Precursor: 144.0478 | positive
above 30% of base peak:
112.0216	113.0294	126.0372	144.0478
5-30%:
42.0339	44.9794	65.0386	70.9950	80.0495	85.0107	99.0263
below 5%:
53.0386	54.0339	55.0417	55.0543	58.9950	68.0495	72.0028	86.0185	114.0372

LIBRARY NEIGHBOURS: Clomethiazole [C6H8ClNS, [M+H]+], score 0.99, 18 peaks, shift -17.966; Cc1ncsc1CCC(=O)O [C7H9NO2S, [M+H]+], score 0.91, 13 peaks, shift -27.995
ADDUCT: [M+H-2H2O]+
CANDIDATE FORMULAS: C6H13NO3S (+0.2 ppm), C4H7F2N5O (-1.2 ppm)
FORMULA: C6H13NO3S
CLASS: Carboxylic acids and derivatives / Amino acids, peptides, and analogues
GROUPS: carboxylic acid; alcohol; primary amine; thioether
SMILES: OCCCSCC(N)C(=O)O
NAME: Fudosteine
INSTRUMENT: Orbitrap ID-X, MSn scans merged into one pseudo-MS2
COLLISION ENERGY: NCE 20/40/45/60 merged
